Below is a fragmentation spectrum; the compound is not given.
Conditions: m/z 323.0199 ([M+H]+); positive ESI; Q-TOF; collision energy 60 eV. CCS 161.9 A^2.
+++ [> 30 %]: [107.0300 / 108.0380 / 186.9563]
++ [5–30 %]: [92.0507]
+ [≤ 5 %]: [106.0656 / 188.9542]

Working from [M+H]+: M = 323.0199 - 1.0073 = 322.0126 Da.
Elemental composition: C14H12BrFN2O, +2.9 ppm, RDBE 9.
Main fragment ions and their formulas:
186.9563 C7H5BrF+, loss of C7H8N2O
108.0380 C7H5F+, loss of C7H8BrN2O
107.0300 C7H4F+, loss of C7H9BrN2O
106.0656 C7H8N+, loss of C7H5BrFNO
Substructures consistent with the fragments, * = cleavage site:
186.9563 *Cc1c(F)cccc1Br
108.0380 *Cc1c(*)cccc1F
107.0300 *Cc1c(*)cccc1F
106.0656 *CNc1cccc(*)c1
Verdict: NC(=O)c1cccc(NCc2c(F)cccc2Br)c1 (formula C14H12BrFN2O).
